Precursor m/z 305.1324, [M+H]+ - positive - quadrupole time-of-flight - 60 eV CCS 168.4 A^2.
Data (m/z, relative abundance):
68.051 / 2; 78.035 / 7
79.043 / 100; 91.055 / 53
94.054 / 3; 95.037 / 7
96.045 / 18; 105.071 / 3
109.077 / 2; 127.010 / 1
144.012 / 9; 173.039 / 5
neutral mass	304.1245
diagnostic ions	91.055 = benzyl/tropylium
formula	C16H20N2O2S
smiles	c1ccc(S(=O)(=O)N(C)C(c2ccccc2)C(C)C)cn1
